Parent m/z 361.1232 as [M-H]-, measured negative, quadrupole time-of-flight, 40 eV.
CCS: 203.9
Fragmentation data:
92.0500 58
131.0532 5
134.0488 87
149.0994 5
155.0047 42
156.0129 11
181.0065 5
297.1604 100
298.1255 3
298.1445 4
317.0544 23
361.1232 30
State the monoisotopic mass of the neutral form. 362.1300. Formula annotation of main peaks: 181.0065 C7H5N2O2S-, 156.0129 C6H6NO2S-, 155.0047 C6H5NO2S-, 92.0500 C6H6N-. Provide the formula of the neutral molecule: C18H22N2O4S. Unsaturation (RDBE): 9. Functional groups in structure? amide, sulfonamide, benzene ring. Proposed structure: CCCOc1ccc(CNC(=O)c2ccc(S(N)(=O)=O)cc2)c(C)c1.
